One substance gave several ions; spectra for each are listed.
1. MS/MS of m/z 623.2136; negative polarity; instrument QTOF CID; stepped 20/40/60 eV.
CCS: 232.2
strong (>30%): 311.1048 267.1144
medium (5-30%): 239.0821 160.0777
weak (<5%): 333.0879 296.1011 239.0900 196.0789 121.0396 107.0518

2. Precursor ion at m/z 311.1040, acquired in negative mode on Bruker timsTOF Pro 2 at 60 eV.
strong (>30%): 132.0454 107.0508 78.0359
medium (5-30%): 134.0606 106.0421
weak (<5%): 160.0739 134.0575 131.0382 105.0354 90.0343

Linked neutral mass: 312.1104 from 623.2136 as [2M-H]-, 312.1113 from 311.1040 as [M-H]-
Formula: C17H16N2O4
Fragments: from the [M-H]- precursor, 134.0606 C8H8NO-, 132.0454 C8H6NO-, 107.0508 C7H7O-, 106.0421 C7H6O-, 78.0359 C5H4N-
Smiles: Cc1cccc2c1OCCC2NC(=O)c1cccc(C(=O)O)n1
